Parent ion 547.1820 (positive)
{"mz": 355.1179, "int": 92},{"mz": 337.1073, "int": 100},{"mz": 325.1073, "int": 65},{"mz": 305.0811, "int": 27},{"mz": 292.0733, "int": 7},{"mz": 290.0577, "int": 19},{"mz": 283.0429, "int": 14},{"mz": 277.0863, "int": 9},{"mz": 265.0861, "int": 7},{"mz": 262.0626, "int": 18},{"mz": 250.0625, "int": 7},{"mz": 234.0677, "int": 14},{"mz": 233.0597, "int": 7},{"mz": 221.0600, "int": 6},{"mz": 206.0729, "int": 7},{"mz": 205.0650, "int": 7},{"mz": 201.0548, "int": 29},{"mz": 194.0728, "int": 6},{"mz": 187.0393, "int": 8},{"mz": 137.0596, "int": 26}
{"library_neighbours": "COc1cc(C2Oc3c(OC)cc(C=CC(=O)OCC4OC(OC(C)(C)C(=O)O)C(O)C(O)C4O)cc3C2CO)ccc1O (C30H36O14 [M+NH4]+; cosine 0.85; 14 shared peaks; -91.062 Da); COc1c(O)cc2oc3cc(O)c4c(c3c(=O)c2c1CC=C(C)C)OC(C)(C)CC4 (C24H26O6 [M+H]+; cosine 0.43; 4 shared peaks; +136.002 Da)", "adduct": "[M+H]+", "neutral_mass": "546.1737", "formula": "C27H30O12", "smiles": "COc1cc(C2Oc3c(OC)cc(C=CC(=O)OC4CC(O)(C(=O)O)CC(O)C4O)cc3C2CO)ccc1O", "instrument": "Orbitrap ID-X, MSn scans merged into one pseudo-MS2", "collision_energy": "merged NCE 15/20/40/60"}
